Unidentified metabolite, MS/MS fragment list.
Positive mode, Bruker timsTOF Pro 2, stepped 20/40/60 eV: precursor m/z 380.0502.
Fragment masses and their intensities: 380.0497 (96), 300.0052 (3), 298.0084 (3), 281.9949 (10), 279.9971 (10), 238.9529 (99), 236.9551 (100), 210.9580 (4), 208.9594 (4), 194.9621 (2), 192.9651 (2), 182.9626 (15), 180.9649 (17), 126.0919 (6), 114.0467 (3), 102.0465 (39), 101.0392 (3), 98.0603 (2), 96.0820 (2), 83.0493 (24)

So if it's [M+H]+, the molecule itself is 380.0502 - 1.0073 = 379.0429 Da.
The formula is C17H18BrNO4 (+2.6 ppm, RDBE 9).
Subformula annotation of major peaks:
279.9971 C12H11BrNO2+, loss of C5H8O2
236.9551 C10H6BrO2+, loss of C7H13NO2
208.9594 C9H6BrO+, loss of C8H13NO3
180.9649 C8H6Br+, loss of C9H13NO4
126.0919 C7H12NO+, loss of C10H7BrO3
102.0465 C8H6+, loss of C9H13BrNO4
83.0493 C5H7O+, loss of C12H12BrNO3
Formula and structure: C17H18BrNO4; Cc1c(C(=O)N2CCOCC23CCOC3)oc2c(Br)cccc12
